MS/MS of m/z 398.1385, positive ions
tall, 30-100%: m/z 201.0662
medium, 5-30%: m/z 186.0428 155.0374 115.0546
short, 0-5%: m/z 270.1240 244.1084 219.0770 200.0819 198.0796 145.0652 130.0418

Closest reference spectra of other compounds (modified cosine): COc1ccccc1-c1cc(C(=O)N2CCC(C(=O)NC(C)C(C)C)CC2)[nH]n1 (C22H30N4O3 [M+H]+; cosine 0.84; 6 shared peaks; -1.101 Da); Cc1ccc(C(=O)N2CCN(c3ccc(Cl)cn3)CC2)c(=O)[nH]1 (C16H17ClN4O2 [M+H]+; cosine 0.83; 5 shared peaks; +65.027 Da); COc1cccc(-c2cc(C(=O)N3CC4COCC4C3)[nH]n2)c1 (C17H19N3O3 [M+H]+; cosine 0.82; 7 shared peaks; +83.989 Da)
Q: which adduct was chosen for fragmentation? [M+H]+
Formula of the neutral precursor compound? C20H20ClN5O2
Product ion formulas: 244.1084 C13H14N3O2+, 201.0662 C11H9N2O2+, 200.0819 C11H10N3O+, 198.0796 C9H13ClN3+, 155.0374 C7H8ClN2+
Count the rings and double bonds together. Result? 13
Proposed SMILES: c1cccc(-c2cc(C(=O)N3CCN(c4ncccc4Cl)CC3)[nH]n2)c1OC
Instrument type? Bruker timsTOF Pro 2
Energy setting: 40 eV
Collision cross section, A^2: 196.2
